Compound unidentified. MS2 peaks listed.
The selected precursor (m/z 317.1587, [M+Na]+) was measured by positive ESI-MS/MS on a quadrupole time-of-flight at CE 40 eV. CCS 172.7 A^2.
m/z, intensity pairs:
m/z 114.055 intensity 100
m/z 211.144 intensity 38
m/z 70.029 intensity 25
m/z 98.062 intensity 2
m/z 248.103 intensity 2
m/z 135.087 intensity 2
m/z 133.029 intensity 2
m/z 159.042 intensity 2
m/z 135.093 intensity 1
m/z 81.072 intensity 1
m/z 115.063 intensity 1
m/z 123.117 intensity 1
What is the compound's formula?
C14H22N4O3
Enter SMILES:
Cc1nc(C2CCCCCN2C(=O)N2CCOCC2)no1
Compound:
2-(5-methyl-1,2,4-oxadiazol-3-yl)-1-(morpholine-4-carbonyl)azepane
